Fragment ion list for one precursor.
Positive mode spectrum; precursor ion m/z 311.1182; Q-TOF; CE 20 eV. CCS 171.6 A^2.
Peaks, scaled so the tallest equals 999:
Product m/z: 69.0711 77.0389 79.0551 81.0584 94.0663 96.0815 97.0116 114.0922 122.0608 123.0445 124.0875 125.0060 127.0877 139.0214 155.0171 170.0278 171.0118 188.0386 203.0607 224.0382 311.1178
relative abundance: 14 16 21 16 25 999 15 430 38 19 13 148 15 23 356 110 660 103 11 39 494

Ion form [M+H]+; neutral M computed as 311.1182 - 1.0073 = 310.1109.
Against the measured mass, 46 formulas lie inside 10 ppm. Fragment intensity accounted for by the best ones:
C10H19FN4O4S -0.6 ppm, 100%
C11H12F2N8O +2.3 ppm, 100%
C13H18N4O3S +3.1 ppm, 100%
C8H19ClN8OS +5.9 ppm, 100%
On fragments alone C13H18N4O3S and C11H12F2N8O are a draw. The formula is C13H18N4O3S (+3.1 ppm, RDBE 7).
So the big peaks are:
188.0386 C7H10NO3S+, loss of C6H9N3
171.0118 C7H7O3S+, loss of C6H12N4
170.0278 C7H8NO2S+, loss of C6H11N3O
155.0171 C7H7O2S+, loss of C6H12N4O
125.0060 C6H5OS+, loss of C7H14N4O2
Substructures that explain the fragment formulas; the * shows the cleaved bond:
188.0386 *NS(=O)(=O)c1ccccc1OC
171.0118 *S(=O)(=O)c1ccccc1OC
170.0278 *CNS(=O)(=O)c1ccccc1*
Confirmed: c1cccc(OC)c1S(=O)(=O)NCc1cn(CCC)nn1 (C13H18N4O3S).
